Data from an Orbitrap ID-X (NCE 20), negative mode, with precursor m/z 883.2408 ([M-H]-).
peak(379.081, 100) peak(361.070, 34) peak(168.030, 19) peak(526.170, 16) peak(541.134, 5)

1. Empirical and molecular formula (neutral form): C41H44N2O20
2. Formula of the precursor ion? C41H43N2O20-
3. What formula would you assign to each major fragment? 526.170 C27H28NO10-; 379.081 C21H15O7-; 361.070 C21H13O6-
4. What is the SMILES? COc1cccc2c1C(=O)c1c(O)c3c(c(O)c1C2=O)CC(O)(C(C)=O)CC3OC1CC(NC(=O)OCc2ccc(OC3OC(CO)C(O)C(O)C3O)c([N+](=O)[O-])c2)C(O)C(C)O1
5. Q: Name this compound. Daun02
